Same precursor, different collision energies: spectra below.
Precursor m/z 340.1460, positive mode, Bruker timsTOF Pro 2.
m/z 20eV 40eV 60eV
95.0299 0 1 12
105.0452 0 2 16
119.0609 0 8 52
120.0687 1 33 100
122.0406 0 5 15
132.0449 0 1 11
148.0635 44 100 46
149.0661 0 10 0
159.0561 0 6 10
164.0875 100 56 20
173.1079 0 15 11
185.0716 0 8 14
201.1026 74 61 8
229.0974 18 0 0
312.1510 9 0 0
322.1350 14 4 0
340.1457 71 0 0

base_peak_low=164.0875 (C10H11FN+); base_peak_high=120.0687 (C7H8N2+)
Question: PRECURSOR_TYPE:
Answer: [M+H]+
Question: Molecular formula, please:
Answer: C19H18FN3O2
Question: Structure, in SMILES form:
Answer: O=C1Cc2cc(NC3CCCN(c4cccc(F)c4)C3=O)ccc2N1
